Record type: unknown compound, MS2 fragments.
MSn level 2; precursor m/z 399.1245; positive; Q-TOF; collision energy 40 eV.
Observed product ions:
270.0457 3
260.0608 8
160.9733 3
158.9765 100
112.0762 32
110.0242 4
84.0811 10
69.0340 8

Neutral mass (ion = [M+H]+): 399.1245 - 1.0073 = 398.1172 Da.
Mass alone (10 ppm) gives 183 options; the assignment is C19H24Cl2N2O3, error +2.1 ppm, RDBE 8.
Assigned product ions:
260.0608 C12H16Cl2NO+, loss of C7H9NO2
158.9765 C7H5Cl2+, loss of C12H20N2O3
112.0762 C6H10NO+, loss of C13H15Cl2NO2
84.0811 C5H10N+, loss of C14H15Cl2NO3; tetrahydropyridinium (piperidine type)
69.0340 C4H5O+, loss of C15H20Cl2N2O2
These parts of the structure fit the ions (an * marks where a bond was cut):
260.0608 *N1CCC(OCc2ccc(Cl)c(Cl)c2)CC1
158.9765 *Cc1ccc(Cl)c(Cl)c1
112.0762 *C1CC(C)CC(=O)N1
84.0811 *C1CCN(*)CC1
Hence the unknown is CC1CC(=O)NC(C(=O)N2CCC(OCc3ccc(Cl)c(Cl)c3)CC2)C1, corresponding to C19H24Cl2N2O3.
